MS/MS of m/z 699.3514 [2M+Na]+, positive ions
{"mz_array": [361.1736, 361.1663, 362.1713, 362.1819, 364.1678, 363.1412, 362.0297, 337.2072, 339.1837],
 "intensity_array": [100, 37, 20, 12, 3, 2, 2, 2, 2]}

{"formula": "C18H24F2N2O2", "precursor_ion": "C36H48F4N4NaO4+", "instrument": "Bruker timsTOF Pro 2", "collision_energy": "20 eV", "ccs": "259.0"}
